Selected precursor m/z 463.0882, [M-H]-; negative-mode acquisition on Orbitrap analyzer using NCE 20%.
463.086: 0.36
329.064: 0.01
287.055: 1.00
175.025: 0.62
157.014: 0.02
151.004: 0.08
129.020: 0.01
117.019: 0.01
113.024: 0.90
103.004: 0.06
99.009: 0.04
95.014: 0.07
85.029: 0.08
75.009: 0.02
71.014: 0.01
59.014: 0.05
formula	C21H20O12
precursor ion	C21H19O12-
smiles	C1(Oc2cc(O)c3c(c2)OC(c2ccc(O)c(O)c2)CC3=O)OC(C(=O)O)C(O)C(O)C1O
name	Eriodictyol 7-O-glucuronide
main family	Asteraceae
